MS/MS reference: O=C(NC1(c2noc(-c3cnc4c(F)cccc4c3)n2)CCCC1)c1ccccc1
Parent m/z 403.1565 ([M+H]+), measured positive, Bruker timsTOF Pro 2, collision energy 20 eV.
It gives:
**Tall [>30%]** 282.1043 [C16H13FN3O+]; 105.0339 [C7H5O+]; 403.1573 [C23H20FN4O2+]; 188.1073 [C12H14NO+]
**Medium [5-30%]** 122.0603 [C7H8NO+]; 174.0354; 191.0621; 257.1088
**Short [<5%]** 216.0572 [C11H7FN3O+]; 77.0392; 213.1029
Collision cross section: 201.6
